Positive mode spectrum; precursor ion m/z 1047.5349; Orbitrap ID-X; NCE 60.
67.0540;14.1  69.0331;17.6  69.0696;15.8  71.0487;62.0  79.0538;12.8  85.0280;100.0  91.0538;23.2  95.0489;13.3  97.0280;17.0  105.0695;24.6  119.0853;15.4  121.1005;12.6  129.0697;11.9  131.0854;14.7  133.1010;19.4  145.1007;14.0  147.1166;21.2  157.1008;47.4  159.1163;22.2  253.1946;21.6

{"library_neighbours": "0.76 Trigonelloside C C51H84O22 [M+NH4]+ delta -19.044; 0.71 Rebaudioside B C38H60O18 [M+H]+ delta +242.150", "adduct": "[M+H]+", "neutral_mass": "1046.5298", "formula": "C51H82O22", "class": "Lipids and lipid-like molecules > Steroids and steroid derivatives", "np_class": "Terpenoids; Steroids; Furostane steroids", "name": "Pseudoprotogracillin", "smiles": "C1(C)OC(OC2C(OC3CCC4(C)C(=CCC5C4CCC4(C)C5CC5OC(CCC(C)COC6OC(CO)C(O)C(O)C6O)=C(C)C54)C3)OC(CO)C(O)C2OC2OC(CO)C(O)C(O)C2O)C(O)C(O)C1O", "reported_from": "Dioscorea futschauensis"}
